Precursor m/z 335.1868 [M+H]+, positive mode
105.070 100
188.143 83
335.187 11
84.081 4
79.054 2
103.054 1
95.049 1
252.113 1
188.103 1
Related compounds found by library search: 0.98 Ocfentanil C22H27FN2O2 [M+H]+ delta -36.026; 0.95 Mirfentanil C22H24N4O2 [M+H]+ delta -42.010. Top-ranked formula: C20H22N4O. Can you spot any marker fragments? 84.081 = tetrahydropyridinium (piperidine type). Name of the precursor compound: 4-(5-{1-[(4-METHYLPHENYL)METHYL]PIPERIDIN-2-YL}-1,2,4-OXADIAZOL-3-YL)PYRIDINE. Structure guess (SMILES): Cc1ccc(CN2CCCCC2c2nc(-c3ccncc3)no2)cc1. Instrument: Orbitrap ID-X. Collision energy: stepped or merged NCE 15/20/60.
